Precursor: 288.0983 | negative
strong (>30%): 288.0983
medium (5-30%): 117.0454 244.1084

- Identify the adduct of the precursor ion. [M-H]-
- Neutral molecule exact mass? 289.1063
- Which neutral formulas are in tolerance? C9H15F4N3O3 (+2.2 ppm), C14H15N3O4 (-2.4 ppm), C15H16FN3S (+2.4 ppm), C14H18ClF2NO (+3.7 ppm), C13H18F2NO2P (+4.3 ppm); 12 CHNOPSFCl formulas within 5 ppm
- Empirical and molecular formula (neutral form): C14H15N3O4
- Give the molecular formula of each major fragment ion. 244.1084 C13H14N3O2-, 117.0454 C7H5N2-
- What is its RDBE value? 9
- Propose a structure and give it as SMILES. O=C(NC1(C(=O)O)CCOCC1)c1cn2ccccc2n1
- Which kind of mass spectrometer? Orbitrap ID-X
- CE: NCE 20%
